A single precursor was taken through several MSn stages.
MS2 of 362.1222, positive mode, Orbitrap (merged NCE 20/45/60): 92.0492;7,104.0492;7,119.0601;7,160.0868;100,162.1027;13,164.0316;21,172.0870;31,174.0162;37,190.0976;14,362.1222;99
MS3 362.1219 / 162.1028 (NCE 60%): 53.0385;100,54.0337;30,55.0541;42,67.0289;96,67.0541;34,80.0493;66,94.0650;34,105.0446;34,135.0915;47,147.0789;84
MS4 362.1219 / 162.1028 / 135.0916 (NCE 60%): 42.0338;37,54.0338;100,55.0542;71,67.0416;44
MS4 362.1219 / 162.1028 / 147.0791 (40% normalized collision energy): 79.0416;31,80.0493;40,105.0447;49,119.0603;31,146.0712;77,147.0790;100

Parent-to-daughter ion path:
C17H15F3N5O+, minus C8H3F3N2O gives C9H12N3+, minus CHN gives C8H11N2+
C17H15F3N5O+, minus C8H3F3N2O gives C9H12N3+, minus CH3 gives C8H9N3+
{"adduct": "[M+H]+", "formula": "C17H14F3N5O", "smiles": "Cc1cc2ncc3c(n2n1)CCN(C(=O)c1ccc(C(F)(F)F)nc1)C3"}
